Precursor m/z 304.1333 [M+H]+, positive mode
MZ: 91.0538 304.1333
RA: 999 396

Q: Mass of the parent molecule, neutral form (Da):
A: 303.1259
Q: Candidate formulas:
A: C20H17NO2 (+0.3 ppm), C12H18F5NO2 (+0.8 ppm), C9H22FN3O5S (-1.3 ppm), C11H23ClFNO5 (+3.8 ppm); 19 CHNOPSFCl formulas within 5 ppm
Q: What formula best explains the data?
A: C20H17NO2
Q: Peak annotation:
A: 91.0538 C7H7+
Q: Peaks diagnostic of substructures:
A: 91.0538 = benzyl/tropylium
Q: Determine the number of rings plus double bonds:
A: 13
Q: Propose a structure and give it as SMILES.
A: O=C1CCCc2c1c1ccccc1c(=O)n2Cc1ccccc1
Q: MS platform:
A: Orbitrap ID-X
Q: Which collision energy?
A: stepped or merged NCE 20/30
